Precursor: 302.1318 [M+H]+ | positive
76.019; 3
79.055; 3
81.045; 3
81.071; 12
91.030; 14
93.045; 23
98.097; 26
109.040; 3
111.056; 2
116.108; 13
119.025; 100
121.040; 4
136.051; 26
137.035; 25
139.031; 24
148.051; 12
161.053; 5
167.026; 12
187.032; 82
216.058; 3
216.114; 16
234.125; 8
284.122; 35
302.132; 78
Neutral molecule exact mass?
301.1238
Formula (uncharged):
C13H17F2N3O3
Formula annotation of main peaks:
284.122 C13H16F2N3O2+; 187.032 C7H5F2N2O2+; 116.108 C6H14NO+; 98.097 C6H12N+; 81.071 C6H9+
Structure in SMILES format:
OC1CCCC1CNC(=O)Nc1ccc(OC(F)F)nc1
Instrument:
Bruker timsTOF Pro 2
Which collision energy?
stepped 20/40/60 eV
Collision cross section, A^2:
170.2
